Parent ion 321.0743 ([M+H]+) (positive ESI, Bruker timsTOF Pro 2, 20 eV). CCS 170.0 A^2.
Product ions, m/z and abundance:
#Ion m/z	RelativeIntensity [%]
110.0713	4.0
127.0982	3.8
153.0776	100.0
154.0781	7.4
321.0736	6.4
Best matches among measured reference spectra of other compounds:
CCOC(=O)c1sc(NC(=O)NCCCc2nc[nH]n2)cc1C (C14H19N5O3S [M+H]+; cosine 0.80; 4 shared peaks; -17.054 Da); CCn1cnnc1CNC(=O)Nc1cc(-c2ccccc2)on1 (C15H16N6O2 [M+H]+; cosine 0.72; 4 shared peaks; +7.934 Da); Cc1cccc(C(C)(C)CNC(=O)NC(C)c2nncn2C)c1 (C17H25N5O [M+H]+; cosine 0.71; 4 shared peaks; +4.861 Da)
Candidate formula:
C10H11F3N6OS
Deduced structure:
c1(C(F)(F)F)csc(NC(=O)NCc2nnc(C)n2C)n1
Compound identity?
3-[(4,5-dimethyl-4H-1,2,4-triazol-3-yl)methyl]-1-[4-(trifluoromethyl)-1,3-thiazol-2-yl]urea
